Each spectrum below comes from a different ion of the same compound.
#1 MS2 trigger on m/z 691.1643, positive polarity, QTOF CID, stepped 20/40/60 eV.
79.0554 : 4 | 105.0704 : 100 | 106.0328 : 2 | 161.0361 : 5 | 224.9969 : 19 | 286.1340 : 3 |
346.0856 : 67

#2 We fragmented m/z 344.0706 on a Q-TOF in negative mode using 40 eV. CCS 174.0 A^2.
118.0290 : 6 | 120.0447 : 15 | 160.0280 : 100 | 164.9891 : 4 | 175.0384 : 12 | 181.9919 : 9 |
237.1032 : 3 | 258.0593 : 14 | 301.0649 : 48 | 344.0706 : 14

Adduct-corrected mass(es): 345.0785 from 691.1643 as [2M+H]+; 345.0779 from 344.0706 as [M-H]-.
Provide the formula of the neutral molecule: C16H15N3O4S. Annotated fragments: from the [2M+H]+ precursor, 346.0856 C16H16N3O4S+, 224.9969 C8H5N2O4S+, 161.0361 C8H5N2O2+, 105.0704 C8H9+, 79.0554 C6H7+. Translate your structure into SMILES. c1cc(C)cc(CNS(=O)(=O)c2ccc3[nH]c(=O)[nH]c(=O)c3c2)c1.
